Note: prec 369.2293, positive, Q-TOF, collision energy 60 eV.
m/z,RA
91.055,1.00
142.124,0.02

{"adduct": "[M+H]+", "neutral_mass": "368.2212", "candidate_formulas": "C16H31F3N4S (-0.4 ppm), C21H28N4O2 (+2.2 ppm), C20H33ClN2O2 (-2.8 ppm), C19H27F3N4 (+8.8 ppm); 41 CHNOPSFCl formulas within 10 ppm", "formula": "C21H28N4O2", "smiles": "O=C(NCCc1nccn1Cc1ccccc1)N1CCC2(CCCOC2)C1"}
